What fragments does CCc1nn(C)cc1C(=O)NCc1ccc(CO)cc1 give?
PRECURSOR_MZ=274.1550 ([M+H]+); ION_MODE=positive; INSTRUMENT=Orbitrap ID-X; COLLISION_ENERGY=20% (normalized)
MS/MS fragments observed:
|Ion m/z|Intensity|annotation|
|---|---|---|
|93.0698|9|C7H9+|
|111.0916|5|C6H11N2+|
|121.0647|100|C8H9O+|
|137.0709|88|C7H9N2O+|
|154.0975|4|C7H12N3O+|
|256.1446|30|C15H18N3O+|
|274.1551|25|C15H20N3O2+|
